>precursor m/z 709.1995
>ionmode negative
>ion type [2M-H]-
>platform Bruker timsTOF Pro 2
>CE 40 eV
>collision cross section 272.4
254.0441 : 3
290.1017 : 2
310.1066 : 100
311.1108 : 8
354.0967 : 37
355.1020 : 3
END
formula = C17H16F3NO4
precursor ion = C34H31F6N2O8-
